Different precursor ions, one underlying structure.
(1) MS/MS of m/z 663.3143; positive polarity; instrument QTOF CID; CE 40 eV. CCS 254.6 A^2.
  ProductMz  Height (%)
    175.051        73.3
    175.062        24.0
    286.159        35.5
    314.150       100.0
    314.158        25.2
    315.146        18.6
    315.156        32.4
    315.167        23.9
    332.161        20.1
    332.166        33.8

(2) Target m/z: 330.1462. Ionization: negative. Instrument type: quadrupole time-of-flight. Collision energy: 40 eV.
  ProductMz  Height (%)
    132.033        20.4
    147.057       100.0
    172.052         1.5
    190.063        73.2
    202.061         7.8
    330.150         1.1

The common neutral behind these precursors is 331.1535 from 663.3143 as [2M+H]+; 331.1535 from 330.1462 as [M-H]-.
formula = C17H21N3O4
fragments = from the [2M+H]+ precursor, 332.161 C17H22N3O4+, 314.150 C17H20N3O3+, 175.051 C9H7N2O2+
name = 1-{[(3-methyl-2-oxo-2,3-dihydro-1H-1,3-benzodiazol-5-yl)formamido]methyl}cyclohexane-1-carboxylic acid
smiles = Cn1c(=O)[nH]c2ccc(C(=O)NCC3(C(=O)O)CCCCC3)cc21
